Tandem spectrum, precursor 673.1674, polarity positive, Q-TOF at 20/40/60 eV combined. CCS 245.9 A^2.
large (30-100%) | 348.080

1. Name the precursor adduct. [2M+Na]+
2. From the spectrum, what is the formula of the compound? C12H10F3N7O
3. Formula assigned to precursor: C24H20F6N14NaO2+
